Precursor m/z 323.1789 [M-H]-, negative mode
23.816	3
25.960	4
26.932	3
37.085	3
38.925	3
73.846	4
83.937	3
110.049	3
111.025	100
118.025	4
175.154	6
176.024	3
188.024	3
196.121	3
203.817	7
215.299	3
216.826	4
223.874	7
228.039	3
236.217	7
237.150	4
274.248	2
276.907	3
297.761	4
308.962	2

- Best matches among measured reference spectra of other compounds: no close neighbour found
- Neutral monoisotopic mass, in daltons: 324.1849
- what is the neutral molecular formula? C17H25FN2O3
- Parent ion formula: C17H24FN2O3-
- What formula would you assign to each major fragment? 118.025 C8H3F-; 111.025 C6H4FO-
- What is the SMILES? C(C1CCCC1O)N(C)C(=O)NC(C)COc1cccc(F)c1
- Instrument: Bruker timsTOF Pro 2
- Energy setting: stepped 20/40/60 eV
- Collision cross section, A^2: 190.6
